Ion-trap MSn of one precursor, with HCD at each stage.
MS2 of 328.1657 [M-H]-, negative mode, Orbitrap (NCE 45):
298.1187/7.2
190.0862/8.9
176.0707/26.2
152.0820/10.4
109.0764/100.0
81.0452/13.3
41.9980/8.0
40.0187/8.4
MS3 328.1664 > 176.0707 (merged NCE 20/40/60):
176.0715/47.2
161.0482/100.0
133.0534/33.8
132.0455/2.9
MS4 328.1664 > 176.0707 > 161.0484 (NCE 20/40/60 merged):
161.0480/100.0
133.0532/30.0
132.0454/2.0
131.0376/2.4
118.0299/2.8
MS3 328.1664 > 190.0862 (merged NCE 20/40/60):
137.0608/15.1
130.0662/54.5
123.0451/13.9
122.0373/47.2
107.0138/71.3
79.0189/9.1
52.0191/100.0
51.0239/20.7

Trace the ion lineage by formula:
C18H22N3O3- -(C8H12N2O)-> C10H10NO2- -(CH3)-> C9H7NO2-
C18H22N3O3- -(C7H10N2O)-> C11H12NO2-
{"formula": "C18H23N3O3", "smiles": "c1(OC)cc2c(cc1OC)C(NC(=O)c1cc(C(C)C)[nH]n1)CC2"}
